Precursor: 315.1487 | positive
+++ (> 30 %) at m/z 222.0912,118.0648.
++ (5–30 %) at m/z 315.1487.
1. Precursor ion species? [M+H]+
2. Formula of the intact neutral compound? C21H18N2O
3. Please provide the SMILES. CC1=Nc2ccccc2C(O)(c2ccccc2)N1c1ccccc1
4. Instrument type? Orbitrap ID-X
5. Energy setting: NCE 20
